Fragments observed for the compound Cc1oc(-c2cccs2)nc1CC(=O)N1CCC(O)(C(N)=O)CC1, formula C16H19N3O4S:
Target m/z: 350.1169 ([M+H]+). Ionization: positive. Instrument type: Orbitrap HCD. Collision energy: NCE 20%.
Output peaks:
strong [>30%]: m/z 350.117 [C16H20N3O4S+]
medium [5-30%]: m/z 127.087 [C6H11N2O+]	145.097 [C6H13N2O2+]	206.027 [C10H8NO2S+]	253.028	224.038	98.060 [C5H8NO+]
weak [<5%]: m/z 110.060 [C6H8NO+]	124.039 [C6H6NO2+]	305.096 [C15H17N2O3S+]	178.033 [C9H8NOS+]	230.105
